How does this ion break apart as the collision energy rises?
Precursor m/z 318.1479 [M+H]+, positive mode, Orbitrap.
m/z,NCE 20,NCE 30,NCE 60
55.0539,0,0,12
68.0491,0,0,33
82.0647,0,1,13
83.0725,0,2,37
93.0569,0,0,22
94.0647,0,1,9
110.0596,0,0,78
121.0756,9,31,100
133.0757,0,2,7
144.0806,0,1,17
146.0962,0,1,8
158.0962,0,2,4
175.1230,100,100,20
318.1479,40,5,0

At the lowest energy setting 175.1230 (C11H15N2+) is the base peak; at the highest, 121.0756 (C7H9N2+) is.
Q: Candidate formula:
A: C16H20ClN5
Q: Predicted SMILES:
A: CN(c1ncc(Cl)cn1)C1CCN(Cc2ccccn2)CC1
